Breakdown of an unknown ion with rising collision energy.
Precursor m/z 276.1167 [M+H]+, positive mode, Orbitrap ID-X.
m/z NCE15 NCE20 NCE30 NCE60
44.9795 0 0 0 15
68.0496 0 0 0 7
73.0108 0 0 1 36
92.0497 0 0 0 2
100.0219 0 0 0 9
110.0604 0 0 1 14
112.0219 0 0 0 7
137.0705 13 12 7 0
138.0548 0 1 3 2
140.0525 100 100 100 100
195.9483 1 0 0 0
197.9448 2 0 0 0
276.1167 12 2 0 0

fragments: 140.0525 C7H10NS+, 137.0705 C7H9N2O+
formula: C14H17N3OS
smiles: Cc1cccc(C(=O)NC(C)(C)c2nc(C)cs2)n1
